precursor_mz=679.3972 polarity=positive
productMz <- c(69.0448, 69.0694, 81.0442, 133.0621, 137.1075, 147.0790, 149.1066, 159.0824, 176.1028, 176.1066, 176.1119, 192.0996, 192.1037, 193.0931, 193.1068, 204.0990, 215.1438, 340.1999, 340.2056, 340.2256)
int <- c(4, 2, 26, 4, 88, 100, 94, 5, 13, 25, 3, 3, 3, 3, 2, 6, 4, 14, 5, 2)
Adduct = [2M+H]+
Neutral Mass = 339.1947
Formula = C20H25N3O2
Smiles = COc1cccc2c1C(C(=O)NCc1cnn(CC3CCC3)c1)CC2
Instrument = Bruker timsTOF Pro 2
Collision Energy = 60 eV
Ccs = 261.2
